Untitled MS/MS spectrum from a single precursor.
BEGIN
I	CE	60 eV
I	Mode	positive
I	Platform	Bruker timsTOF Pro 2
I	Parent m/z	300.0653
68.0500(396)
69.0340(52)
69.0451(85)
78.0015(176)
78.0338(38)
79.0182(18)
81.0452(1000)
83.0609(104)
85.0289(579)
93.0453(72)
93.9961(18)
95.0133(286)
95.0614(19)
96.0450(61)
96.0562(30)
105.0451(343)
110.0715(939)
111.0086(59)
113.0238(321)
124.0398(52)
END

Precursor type [M+H]+; M(neutral) = 300.0653 - 1.0073 = 299.0580 Da.
Mass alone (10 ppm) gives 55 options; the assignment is C11H13N3O5S, error +1.4 ppm, RDBE 7.
Interpreting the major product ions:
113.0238 C5H5O3+, loss of C6H9N3O2S
110.0715 C5H8N3+, loss of C6H6O5S
95.0133 C5H3O2+, loss of C6H11N3O3S
85.0289 C4H5O2+, loss of C7H9N3O3S
81.0452 C4H5N2+, loss of C7H9NO5S
Likely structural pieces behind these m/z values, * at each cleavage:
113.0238 *OC(=O)c1ccc(*)o1
110.0715 *N(C)Cc1cn[nH]c1
95.0133 *C(=O)c1ccc(*)o1
81.0452 *Cc1cn[nH]c1
Assigned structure O=S(=O)(c1ccc(C(=O)OC)o1)N(C)Cc1cn[nH]c1; molecular formula C11H13N3O5S.
Positional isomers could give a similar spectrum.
